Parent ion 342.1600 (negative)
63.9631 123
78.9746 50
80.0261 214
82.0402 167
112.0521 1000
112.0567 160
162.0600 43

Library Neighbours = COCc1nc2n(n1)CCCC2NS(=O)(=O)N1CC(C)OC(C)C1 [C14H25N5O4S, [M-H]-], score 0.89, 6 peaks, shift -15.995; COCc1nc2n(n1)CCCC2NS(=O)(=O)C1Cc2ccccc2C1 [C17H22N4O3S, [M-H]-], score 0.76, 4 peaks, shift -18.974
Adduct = [M-H]-
Neutral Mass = 343.1678
Candidate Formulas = C17H21F4N3 (+0.3 ppm), C14H25N5O3S (-1.6 ppm), C16H26ClN3O3 (+2.9 ppm), C13H30ClN3O3S (-6.9 ppm); 43 CHNOPSFCl formulas within 10 ppm
Formula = C14H25N5O3S
Precursor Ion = C14H24N5O3S-
Smiles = COCc1nc2n(n1)CCCC2NS(=O)(=O)N1CCCCCC1
Instrument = Bruker timsTOF Pro 2
Collision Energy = 60 eV
Ccs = 181.0
